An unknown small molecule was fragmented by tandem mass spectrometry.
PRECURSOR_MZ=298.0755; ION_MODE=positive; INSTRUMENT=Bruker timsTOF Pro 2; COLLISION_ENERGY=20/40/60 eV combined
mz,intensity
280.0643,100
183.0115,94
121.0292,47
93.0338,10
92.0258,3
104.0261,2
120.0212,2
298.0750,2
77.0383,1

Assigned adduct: [M+H]+. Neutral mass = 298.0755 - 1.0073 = 297.0682 Da.
Accurate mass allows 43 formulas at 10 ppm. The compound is C13H15NO5S (+3.8 ppm, 7 rings plus double bonds).
Top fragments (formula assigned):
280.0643 C13H14NO4S+, loss of water (H2O)
183.0115 C8H7O3S+, loss of C5H9NO2
Annotation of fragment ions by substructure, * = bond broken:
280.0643 *C(=O)C1(CNC(=O)c2ccc(S(C)(=O)=O)cc2)CC1
183.0115 *C(=O)c1ccc(S(C)(=O)=O)cc1
The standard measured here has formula C13H15NO5S and structure CS(=O)(=O)c1ccc(C(=O)NCC2(C(=O)O)CC2)cc1.
